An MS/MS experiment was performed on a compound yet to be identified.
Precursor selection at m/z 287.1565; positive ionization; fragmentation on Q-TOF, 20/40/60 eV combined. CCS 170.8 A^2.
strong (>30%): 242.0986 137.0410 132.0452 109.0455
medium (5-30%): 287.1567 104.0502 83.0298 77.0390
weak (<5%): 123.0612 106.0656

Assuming [M+H]+, subtracting the adduct gives 287.1565 - 1.0073 = 286.1492 Da for the neutral.
Only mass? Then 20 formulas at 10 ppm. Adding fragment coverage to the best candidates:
C14H20F2N2O2 -0.2 ppm, 41%
C9H21ClF2N6 +2.8 ppm, 50%
C17H19FN2O +3.8 ppm, 100%
C7H17F3N8O +5.2 ppm, 60%
Fragment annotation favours C17H19FN2O, with a +3.8 ppm error and RDBE of 9.
Breaking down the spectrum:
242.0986 C15H13FNO+, loss of dimethylamine or ethylamine (C2H7N)
137.0410 C8H6FO+, loss of C9H14N2
132.0452 C8H6NO+, loss of C9H14FN
109.0455 C7H6F+, loss of C10H14N2O; fluorobenzyl
106.0656 C7H8N+, loss of C10H12FNO
77.0390 C6H5+, loss of C11H15FN2O; phenyl
Structure: CCNCc1ccccc1NC(=O)c1ccc(F)c(C)c1 (C17H19FN2O).
